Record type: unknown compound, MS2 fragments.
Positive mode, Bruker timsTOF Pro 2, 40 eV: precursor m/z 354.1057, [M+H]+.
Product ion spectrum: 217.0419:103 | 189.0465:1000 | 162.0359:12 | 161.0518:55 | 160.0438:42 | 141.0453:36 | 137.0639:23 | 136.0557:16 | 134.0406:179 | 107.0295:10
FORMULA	C19H13F2N3O2
SMILES	O=C(c1nn(-c2ccc(F)cc2)ccc1=O)N1CCc2cc(F)ccc21
